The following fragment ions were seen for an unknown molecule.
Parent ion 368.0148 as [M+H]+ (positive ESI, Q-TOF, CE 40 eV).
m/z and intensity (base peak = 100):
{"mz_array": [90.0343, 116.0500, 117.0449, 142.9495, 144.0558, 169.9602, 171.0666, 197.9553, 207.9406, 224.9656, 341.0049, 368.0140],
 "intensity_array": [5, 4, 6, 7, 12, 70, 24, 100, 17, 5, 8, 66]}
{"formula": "C16H10BrN5O", "smiles": "c12ccc(Br)cc1c(Oc1ccc(-n3cncn3)cc1)ncn2"}
